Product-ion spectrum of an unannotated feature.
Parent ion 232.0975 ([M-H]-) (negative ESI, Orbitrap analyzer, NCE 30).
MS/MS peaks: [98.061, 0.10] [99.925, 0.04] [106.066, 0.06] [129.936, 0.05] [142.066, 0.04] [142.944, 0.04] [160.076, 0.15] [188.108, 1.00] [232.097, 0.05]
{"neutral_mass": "233.1052", "precursor_ion": "C13H14NO3-", "fragments": "188.108 C12H14NO-, 160.076 C10H10NO-, 142.066 C10H8N-, 106.066 C7H8N-, 98.061 C5H8NO-", "neutral_losses": "CO2 (carbon dioxide) to 188.108", "formula": "C13H15NO3", "rdbe": "7", "groups": "carboxylic acid; amide; benzene ring", "smiles": "Cc1ccc(C(=O)O)cc1NC(=O)C1CCC1"}
